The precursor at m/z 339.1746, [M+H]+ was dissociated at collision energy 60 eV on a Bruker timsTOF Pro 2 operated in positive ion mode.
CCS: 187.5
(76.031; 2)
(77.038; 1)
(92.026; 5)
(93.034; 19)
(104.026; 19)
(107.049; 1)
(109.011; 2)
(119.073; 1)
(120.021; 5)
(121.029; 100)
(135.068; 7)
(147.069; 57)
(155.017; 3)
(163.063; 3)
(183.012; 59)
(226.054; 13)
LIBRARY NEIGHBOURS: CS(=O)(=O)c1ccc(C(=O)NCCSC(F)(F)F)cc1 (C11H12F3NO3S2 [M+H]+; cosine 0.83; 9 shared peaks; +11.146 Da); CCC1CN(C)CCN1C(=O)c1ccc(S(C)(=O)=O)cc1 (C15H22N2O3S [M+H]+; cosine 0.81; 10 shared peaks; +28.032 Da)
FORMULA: C17H26N2O3S
FRAGMENTS: 226.054 C10H12NO3S+; 183.012 C8H7O3S+; 147.069 C9H9NO+; 135.068 C8H9NO+; 104.026 C7H4O+
SMILES: C(C)C1CCCCN1CCNC(=O)c1ccc(S(C)(=O)=O)cc1
